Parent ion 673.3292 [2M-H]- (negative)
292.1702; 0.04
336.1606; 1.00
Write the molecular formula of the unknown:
C21H23NO3
What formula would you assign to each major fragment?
336.1606 C21H22NO3-; 292.1702 C20H22NO-
Report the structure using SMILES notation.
CC1CN(C(=O)C2CC2c2ccc3ccccc3c2)CC1CC(=O)O
Instrument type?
Bruker timsTOF Pro 2
CE:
40 eV
CCS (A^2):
263.2
